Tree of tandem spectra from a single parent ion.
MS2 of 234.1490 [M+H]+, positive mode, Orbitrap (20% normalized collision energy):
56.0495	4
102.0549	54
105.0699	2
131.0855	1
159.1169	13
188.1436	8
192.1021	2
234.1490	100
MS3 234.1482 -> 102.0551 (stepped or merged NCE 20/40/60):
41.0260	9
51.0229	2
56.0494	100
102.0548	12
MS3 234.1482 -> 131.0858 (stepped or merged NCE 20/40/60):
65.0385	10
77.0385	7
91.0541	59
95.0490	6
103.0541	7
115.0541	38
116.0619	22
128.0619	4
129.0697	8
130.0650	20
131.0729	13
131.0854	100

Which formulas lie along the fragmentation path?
C14H20NO2+ -(C10H12)-> C4H8NO2+
C14H20NO2+ -(C4H9NO2)-> C10H11+
{"formula": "C14H19NO2", "smiles": "Cc1ccccc1C1CC(C)N(CC(=O)O)C1"}
